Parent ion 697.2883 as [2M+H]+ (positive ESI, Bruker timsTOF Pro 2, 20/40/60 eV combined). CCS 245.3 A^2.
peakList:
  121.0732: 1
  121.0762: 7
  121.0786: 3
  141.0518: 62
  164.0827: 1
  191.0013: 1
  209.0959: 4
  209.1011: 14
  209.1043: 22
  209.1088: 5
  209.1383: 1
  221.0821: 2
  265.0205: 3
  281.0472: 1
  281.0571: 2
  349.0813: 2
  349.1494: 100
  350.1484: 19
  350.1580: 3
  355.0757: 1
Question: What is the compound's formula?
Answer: C17H18F2N4O2
Question: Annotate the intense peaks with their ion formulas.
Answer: 209.1088 C11H14FN2O+; 121.0762 C7H9N2+
Question: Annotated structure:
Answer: CC(NC(=O)C(=O)NC1CCc2[nH]ncc2C1)c1ccc(F)c(F)c1
